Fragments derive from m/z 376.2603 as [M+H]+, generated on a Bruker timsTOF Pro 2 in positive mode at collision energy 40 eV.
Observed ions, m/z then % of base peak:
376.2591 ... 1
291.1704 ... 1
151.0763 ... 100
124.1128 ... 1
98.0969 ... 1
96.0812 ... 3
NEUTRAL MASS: 375.2522
PRECURSOR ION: C21H34N3O3+
FRAGMENTS: 151.0763 C9H11O2+
FORMULA: C21H33N3O3
RDBE: 7
GROUPS: amide; methoxy; tertiary amine; benzene ring; piperidine
SMILES: COc1ccc(CNC(=O)CN2CCC(N3CCCCC3)CC2)cc1OC
